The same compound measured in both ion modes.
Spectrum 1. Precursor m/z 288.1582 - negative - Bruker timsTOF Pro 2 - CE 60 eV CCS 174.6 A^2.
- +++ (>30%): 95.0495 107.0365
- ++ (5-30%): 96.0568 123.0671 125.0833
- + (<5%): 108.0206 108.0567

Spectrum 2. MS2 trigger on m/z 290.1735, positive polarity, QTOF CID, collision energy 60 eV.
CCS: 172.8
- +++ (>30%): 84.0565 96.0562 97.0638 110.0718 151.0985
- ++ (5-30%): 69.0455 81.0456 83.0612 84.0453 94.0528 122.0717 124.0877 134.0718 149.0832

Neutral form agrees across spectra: 289.1655 from 288.1582 as [M-H]-, 289.1662 from 290.1735 as [M+H]+.
{"formula": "C13H19N7O", "fragments": "from the [M+H]+ precursor, 151.0985 C7H11N4+, 110.0718 C5H8N3+, 96.0562 C4H6N3+, 84.0565 C3H6N3+, 83.0612 C4H7N2+", "smiles": "CCn1cc(NC(=O)C2Cn3c(C)nnc3CN2C)cn1"}
